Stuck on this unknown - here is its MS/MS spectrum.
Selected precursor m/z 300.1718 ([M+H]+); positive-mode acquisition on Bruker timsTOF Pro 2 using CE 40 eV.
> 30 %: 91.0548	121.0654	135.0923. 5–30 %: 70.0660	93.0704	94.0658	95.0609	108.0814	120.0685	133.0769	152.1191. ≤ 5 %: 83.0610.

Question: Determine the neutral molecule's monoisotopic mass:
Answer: 299.1634
Question: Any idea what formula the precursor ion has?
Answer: C17H22N3O2+
Question: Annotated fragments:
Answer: 135.0923 C8H11N2+, 121.0654 C8H9O+, 94.0658 C6H8N+, 91.0548 C7H7+, 70.0660 C4H8N+
Question: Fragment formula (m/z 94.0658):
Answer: C6H8N+
Question: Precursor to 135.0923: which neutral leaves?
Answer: C9H11NO2
Question: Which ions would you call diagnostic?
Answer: 91.0548 = benzyl/tropylium; 70.0660 = pyrrolinium (proline/pyrrolidine immonium)
Question: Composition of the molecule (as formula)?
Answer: C17H21N3O2
Question: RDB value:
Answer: 9
Question: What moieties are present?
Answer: amide; methoxy; benzene ring; pyrrolidine; pyrazole
Question: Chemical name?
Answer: 2-(2-methoxyphenyl)-1-[2-(1-methyl-1H-pyrazol-4-yl)pyrrolidin-1-yl]ethan-1-one
Question: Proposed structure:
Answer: COc1ccccc1CC(=O)N1CCCC1c1cnn(C)c1
